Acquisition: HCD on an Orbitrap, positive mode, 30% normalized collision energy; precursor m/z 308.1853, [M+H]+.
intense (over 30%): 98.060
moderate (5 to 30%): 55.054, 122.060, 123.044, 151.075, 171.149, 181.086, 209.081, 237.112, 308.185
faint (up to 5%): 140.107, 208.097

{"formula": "C17H25NO4", "smiles": "C1CCCN1C(=O)c1cc(OCC)c(OCC)c(OCC)c1", "name": "1-(3,4,5-triethoxybenzoyl)pyrrolidine"}
